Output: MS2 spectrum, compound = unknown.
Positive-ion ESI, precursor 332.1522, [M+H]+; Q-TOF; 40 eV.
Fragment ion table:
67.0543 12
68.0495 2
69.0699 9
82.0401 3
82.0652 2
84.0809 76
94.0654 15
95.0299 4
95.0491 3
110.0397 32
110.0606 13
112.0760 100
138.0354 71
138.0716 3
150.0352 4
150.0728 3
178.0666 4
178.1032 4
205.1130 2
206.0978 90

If [M+H]+ is correct, the neutral compound is 332.1522 - 1.0073 = 331.1449 Da.
Mass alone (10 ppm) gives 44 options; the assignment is C16H18FN5O2, error +1.4 ppm, RDBE 10.
Which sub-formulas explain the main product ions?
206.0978 C12H13FNO+, loss of C4H6N4O
138.0354 C7H5FNO+, loss of C9H14N4O
112.0760 C6H10NO+, loss of C10H9FN4O
110.0397 C6H5FN+, loss of C10H14N4O2
94.0654 C6H8N+, loss of C10H11FN4O2
84.0809 C5H10N+, loss of C11H9FN4O2; tetrahydropyridinium (piperidine type)
67.0543 C5H7+, loss of C11H12FN5O2
Parts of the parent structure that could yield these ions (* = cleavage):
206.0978 *CCC(CC*)C(=O)Nc1cccc(F)c1
138.0354 *C(=O)Nc1cccc(F)c1
110.0397 *Nc1cccc(F)c1
94.0654 *Nc1cccc(*)c1
Taken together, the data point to O=C(Nc1cccc(F)c1)C1CCN(C(=O)Nc2cn[nH]c2)CC1 (C16H18FN5O2).
